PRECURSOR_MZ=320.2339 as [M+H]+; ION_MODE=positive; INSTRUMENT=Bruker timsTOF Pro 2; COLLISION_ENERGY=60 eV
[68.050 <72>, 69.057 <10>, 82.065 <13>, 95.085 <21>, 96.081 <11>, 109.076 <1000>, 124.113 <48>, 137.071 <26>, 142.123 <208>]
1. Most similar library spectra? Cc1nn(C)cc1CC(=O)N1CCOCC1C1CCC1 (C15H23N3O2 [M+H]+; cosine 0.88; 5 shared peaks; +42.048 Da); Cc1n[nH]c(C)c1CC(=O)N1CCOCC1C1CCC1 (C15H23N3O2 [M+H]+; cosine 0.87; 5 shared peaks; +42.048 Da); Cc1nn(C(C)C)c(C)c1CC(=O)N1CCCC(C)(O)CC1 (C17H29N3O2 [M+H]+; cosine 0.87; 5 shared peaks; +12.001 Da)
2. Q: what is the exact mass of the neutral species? 319.2260
3. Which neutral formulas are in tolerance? C15H30FN3O3 (-1.6 ppm), C18H29N3O2 (+2.0 ppm), C17H34ClNO2 (-3.7 ppm); 10 CHNOPSFCl formulas within 10 ppm
4. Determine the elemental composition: C18H29N3O2
5. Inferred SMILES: Cc1nn(C(C)C)c(C)c1CC(=O)N1CC2(C)COCC2(C)C1
